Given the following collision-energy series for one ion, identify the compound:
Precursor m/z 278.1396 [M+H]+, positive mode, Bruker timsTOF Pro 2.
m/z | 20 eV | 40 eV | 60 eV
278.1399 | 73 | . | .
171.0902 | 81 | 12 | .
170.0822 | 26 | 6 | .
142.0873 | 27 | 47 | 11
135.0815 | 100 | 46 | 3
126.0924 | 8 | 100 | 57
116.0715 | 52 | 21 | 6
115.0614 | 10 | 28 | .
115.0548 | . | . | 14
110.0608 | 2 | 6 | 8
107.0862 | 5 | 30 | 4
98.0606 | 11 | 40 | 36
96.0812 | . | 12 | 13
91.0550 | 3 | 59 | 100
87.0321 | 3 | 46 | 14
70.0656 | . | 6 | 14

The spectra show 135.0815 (C9H11O+) as the strongest signal at low energy, with 91.0550 (C7H7+) taking its place at high energy.
What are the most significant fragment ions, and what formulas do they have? 171.0902 C8H13NO3+, 170.0822 C8H12NO3+, 142.0873 C7H12NO2+, 135.0815 C9H11O+, 126.0924 C7H12NO+, 116.0715 C5H10NO2+, 115.0548 C9H7+, 107.0862 C8H11+
Which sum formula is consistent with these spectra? C15H19NO4
Top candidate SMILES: Cc1ccc(OC(C)C(=O)N2CCC(C(=O)O)C2)cc1
